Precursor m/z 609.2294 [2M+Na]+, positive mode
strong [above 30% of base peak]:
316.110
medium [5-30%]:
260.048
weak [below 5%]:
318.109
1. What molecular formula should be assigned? C14H19N3O2S
2. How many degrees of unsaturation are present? 7
3. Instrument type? Bruker timsTOF Pro 2
4. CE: 20 eV
5. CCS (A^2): 235.6
